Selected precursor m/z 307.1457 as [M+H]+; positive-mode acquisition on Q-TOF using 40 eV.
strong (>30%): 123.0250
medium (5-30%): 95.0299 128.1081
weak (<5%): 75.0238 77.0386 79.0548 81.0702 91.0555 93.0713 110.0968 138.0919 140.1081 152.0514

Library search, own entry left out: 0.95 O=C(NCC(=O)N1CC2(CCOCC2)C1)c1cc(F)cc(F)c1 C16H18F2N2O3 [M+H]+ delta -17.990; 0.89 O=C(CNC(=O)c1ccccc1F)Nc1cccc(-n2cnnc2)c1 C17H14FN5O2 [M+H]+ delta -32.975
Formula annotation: C16H19FN2O3
Peak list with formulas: 128.1081 C7H14NO+; 123.0250 C7H4FO+; 95.0299 C6H4F+
Annotated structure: O=C(NCC(=O)N1CC2(CCOCC2)C1)c1cccc(F)c1
Putative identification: 3-fluoro-N-(2-{7-oxa-2-azaspiro[3.5]nonan-2-yl}-2-oxoethyl)benzamide
